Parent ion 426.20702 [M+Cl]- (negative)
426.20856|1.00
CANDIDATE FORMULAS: C20H38FNOS2 (-0.7 ppm), C23H29N5O (+1.0 ppm), C15H30F5N5O (+1.4 ppm), C15H33N7O3S (+2.7 ppm); 18 CHNOPSFCl formulas within 5 ppm
FORMULA: C23H29N5O
INSTRUMENT: Orbitrap ID-X
COLLISION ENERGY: NCE 15/20/60 merged
